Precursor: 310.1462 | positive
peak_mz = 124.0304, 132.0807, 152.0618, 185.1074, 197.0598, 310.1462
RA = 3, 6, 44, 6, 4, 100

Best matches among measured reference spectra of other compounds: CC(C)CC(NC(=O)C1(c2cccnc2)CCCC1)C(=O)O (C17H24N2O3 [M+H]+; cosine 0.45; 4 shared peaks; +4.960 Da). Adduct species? [M+H]+. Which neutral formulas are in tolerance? C17H16FN5 (-0.2 ppm), C16H20FNO4 (+4.2 ppm), C6H19ClF3N9 (-4.8 ppm), C14H22F3NOS (+4.9 ppm); 13 CHNOPSFCl formulas within 5 ppm. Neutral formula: C17H16FN5. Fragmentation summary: 185.1074 C12H13N2+; 152.0618 C7H7FN3+. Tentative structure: Fc1cnc(N2CC(n3c(C4CC4)nc4ccccc43)C2)nc1. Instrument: Orbitrap ID-X. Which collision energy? 20% (normalized).
